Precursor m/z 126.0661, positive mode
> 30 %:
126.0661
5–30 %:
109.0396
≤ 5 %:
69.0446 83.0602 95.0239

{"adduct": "[M+H]+", "formula": "C5H7N3O", "fragments": "109.0396 C5H5N2O+", "class": "Organoheterocyclic compounds > Diazines > Pyrimidines and pyrimidine derivatives", "groups": "methoxy, pyrimidine", "name": "2-methoxypyrimidin-4-amine", "smiles": "COc1nccc(N)n1", "instrument": "Orbitrap ID-X", "collision_energy": "NCE 20%"}
